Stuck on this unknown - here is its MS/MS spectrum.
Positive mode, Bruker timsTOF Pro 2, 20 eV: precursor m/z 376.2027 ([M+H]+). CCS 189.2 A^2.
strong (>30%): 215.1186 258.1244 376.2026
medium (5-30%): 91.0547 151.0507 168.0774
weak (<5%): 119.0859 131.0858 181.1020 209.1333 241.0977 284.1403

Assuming [M+H]+, subtracting the adduct gives 376.2027 - 1.0073 = 375.1954 Da for the neutral.
How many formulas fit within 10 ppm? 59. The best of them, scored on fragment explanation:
C20H26FN3O3 -1.1 ppm, 100%
C23H25N3O2 +2.0 ppm, 100%
C20H29N3O2S -7.0 ppm, 100%
Parsimony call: C23H25N3O2 (+2.0 ppm, RDBE 13) beats C20H26FN3O3, which covers the fragments equally but needs more heteroatom kinds.
Subformula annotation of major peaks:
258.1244 C14H16N3O2+, loss of C9H10
209.1333 C16H17+, loss of C7H9N3O2
168.0774 C7H10N3O2+, loss of C16H16
151.0507 C7H7N2O2+, loss of C16H19N
91.0547 C7H7+, loss of C16H19N3O2; benzyl/tropylium
Substructures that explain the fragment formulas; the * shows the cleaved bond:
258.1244 *N(Cc1ccccc1)C(=O)c1cn2c(n1)COCC2
168.0774 *N(*)C(=O)c1cn2c(n1)COCC2
151.0507 *C(=O)c1cn2c(n1)COCC2
Thus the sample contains N-benzyl-N-(1-phenylpropan-2-yl)-5H,6H,8H-imidazo[2,1-c][1,4]oxazine-2-carboxamide (C23H25N3O2), drawn as CC(Cc1ccccc1)N(Cc1ccccc1)C(=O)c1cn2c(n1)COCC2.
